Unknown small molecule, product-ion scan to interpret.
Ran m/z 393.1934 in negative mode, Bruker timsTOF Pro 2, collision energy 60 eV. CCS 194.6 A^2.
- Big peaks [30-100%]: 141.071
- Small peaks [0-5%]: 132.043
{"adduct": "[M+HCOO]-", "formula": "C21H24N4O", "smiles": "CC(C)C(NC(=O)Cc1cccc2ccccc12)c1nnc2n1CCC2", "name": "N-(2-methyl-1-{5H,6H,7H-pyrrolo[2,1-c][1,2,4]triazol-3-yl}propyl)-2-(naphthalen-1-yl)acetamide"}
